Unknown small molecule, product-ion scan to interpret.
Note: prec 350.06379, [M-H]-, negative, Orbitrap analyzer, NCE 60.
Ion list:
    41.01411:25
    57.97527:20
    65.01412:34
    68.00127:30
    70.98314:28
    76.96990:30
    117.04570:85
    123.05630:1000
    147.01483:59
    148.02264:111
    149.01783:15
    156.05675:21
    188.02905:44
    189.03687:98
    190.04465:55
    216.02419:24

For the [M-H]- case the neutral comes to 350.06379 + 1.0073 = 351.0711 Da.
How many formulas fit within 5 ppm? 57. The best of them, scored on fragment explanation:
C15H17N3O3S2 -0.2 ppm, 95%
C13H11F2N7OS -0.9 ppm, 94%
C10H9F4N7O3 +2.2 ppm, 90%
C9H18N7O2PS2 +2.7 ppm, 95%
C12H15F2N3O5S +2.9 ppm, 94%
Candidate C15H17N3O3S2 preferred (-0.2 ppm, RDBE 9); candidates such as C9H18N7O2PS2 achieve the same coverage only with more heteroatom kinds.
How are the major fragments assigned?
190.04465 C9H8N3S-, loss of C6H8O3S
188.02905 C9H6N3S-, loss of C6H10O3S
Candidate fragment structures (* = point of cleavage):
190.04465 *Nc1ccc(-c2csc(N*)n2)cc1
188.02905 *Nc1ccc(-c2csc(N*)n2)cc1
Identified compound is N-[4-(4-methanesulfonamidophenyl)-1,3-thiazol-2-yl]pent-4-enamide; C15H17N3O3S2; C=CCCC(=O)Nc1nc(-c2ccc(NS(C)(=O)=O)cc2)cs1
